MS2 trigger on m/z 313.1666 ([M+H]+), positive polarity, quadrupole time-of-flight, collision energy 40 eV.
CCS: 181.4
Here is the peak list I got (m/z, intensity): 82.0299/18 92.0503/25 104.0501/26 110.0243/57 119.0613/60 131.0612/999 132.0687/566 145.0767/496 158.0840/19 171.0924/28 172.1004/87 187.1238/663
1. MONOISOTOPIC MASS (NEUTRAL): 312.1586
2. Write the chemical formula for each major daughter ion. 187.1238 C12H15N2+, 132.0687 C8H8N2+, 131.0612 C8H7N2+
3. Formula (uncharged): C17H20N4O2
4. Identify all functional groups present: amide; benzene ring; imidazole
5. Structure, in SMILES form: Cc1cc(C(=O)NC(CC(C)C)c2nc3ccccc3[nH]2)on1
